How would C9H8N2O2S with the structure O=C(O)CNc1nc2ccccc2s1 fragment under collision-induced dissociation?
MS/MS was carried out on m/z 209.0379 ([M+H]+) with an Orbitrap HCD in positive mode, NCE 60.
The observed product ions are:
136.021 100
163.032 48
109.010 27
135.014 9
95.049 3
119.060 3
44.979 2
